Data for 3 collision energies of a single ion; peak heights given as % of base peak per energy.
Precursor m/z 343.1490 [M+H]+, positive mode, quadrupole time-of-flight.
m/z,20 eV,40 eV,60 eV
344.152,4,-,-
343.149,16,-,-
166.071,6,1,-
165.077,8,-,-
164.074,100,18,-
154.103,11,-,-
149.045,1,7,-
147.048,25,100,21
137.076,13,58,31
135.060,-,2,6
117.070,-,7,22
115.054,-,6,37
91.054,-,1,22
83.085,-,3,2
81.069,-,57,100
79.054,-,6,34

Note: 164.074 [C6H14NO2S+] is the top peak at low CE, replaced by 81.069 [C6H9+] once the energy is high.
Top-ranked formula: C16H23FN2O3S
Assigned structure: Cc1cc(F)ccc1CCNC(=O)NCC1CCS(=O)(=O)CC1
